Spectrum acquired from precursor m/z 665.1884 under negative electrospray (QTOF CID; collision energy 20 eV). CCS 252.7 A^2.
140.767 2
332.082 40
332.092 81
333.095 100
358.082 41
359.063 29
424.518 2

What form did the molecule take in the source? [2M-H]-. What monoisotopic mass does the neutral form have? 333.0988. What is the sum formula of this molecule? C15H15F4NO3.
